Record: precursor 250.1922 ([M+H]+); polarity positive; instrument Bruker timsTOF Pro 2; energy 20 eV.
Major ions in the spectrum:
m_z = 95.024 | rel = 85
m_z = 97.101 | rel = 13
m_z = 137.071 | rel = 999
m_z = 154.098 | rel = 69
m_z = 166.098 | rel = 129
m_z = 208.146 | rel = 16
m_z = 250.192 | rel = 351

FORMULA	C14H23N3O
SMILES	C=CCC(C)(C)CNC(=O)c1ccn(C(C)C)n1
NAME	N-(2,2-dimethylpent-4-en-1-yl)-1-(propan-2-yl)-1H-pyrazole-3-carboxamide
